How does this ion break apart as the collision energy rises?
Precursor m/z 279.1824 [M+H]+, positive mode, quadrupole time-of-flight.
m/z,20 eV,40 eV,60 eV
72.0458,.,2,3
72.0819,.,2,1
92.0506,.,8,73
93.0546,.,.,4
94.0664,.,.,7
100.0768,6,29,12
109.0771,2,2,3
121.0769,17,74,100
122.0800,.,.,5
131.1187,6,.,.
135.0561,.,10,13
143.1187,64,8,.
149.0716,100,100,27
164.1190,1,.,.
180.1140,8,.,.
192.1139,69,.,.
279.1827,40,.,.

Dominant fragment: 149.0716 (C8H9N2O+) at low energy, 121.0769 (C7H9N2+) at high energy.
- Dominant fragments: 192.1139 C10H14N3O+, 149.0716 C8H9N2O+, 143.1187 C7H15N2O+, 135.0561 C7H7N2O+, 121.0769 C7H9N2+, 100.0768 C5H10NO+, 92.0506 C6H6N+
- Write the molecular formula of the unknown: C14H22N4O2
- Candidate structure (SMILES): CCNC(=O)CCN(C)CC(=O)Nc1ccc(C)cn1
